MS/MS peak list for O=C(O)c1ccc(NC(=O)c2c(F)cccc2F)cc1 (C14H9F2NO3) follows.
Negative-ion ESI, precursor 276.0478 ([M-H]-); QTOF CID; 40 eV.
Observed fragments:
* {73.0076, 0.045} = C6H-
* {93.0149, 1.000} = C6H2F-
* {113.0204, 0.705} = C6H3F2-
* {118.0301, 0.799} = C7H4NO-
* {162.0176, 0.041}
* {162.0212, 0.043} = C8H4NO3-
Ion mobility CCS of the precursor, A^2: 159.7
